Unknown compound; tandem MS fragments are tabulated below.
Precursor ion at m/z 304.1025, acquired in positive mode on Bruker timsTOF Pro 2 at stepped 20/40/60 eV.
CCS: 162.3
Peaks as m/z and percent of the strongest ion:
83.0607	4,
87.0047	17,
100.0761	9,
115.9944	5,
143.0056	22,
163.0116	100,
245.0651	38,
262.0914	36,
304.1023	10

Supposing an [M+H]+ ion, M works out to 304.1025 - 1.0073 = 303.0952 Da.
40 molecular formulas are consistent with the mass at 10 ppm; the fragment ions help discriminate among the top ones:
C7H22N5O2PS2 -0.1 ppm, 100%
C13H16ClF2N3O +0.7 ppm, 100%
C11H12F3N5O2 +3.0 ppm, 100%
C6H13ClF3N9 +5.8 ppm, 100%
C14H11F2N5O +6.8 ppm, 100%
Explained-intensity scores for C11H12F3N5O2 and C6H13ClF3N9 are indistinguishable; the molecular formula is C11H12F3N5O2 (+3.0 ppm, RDBE 7).
So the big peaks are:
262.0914 C9H11F3N5O+, loss of ketene (C2H2O)
245.0651 C9H8F3N4O+, loss of C2H5NO
100.0761 C5H10NO+, loss of C6H3F3N4O
83.0607 C4H7N2+, loss of C7H6F3N3O2
Hit: N-(2-{5-[4-(trifluoromethyl)-1H-pyrazol-5-yl]-1,2,4-oxadiazol-3-yl}propan-2-yl)acetamide, C11H12F3N5O2, C(C)(=O)NC(C)(C)c1noc(-c2[nH]ncc2C(F)(F)F)n1
